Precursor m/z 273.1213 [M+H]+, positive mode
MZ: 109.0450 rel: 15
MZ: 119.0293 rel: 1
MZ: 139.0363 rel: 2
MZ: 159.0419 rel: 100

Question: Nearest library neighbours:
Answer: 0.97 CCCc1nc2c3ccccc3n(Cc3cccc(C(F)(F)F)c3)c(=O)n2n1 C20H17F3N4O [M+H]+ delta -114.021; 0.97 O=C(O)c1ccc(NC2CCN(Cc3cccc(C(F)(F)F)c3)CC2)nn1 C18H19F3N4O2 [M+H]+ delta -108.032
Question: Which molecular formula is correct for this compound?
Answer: C13H15F3N2O
Question: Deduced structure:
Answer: O=C(NCc1ccc(C(F)(F)F)cc1)NCC1CC1
Question: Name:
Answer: 3-(cyclopropylmethyl)-1-{[4-(trifluoromethyl)phenyl]methyl}urea
Question: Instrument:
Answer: Bruker timsTOF Pro 2
Question: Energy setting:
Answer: 40 eV
Question: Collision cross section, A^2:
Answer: 160.5
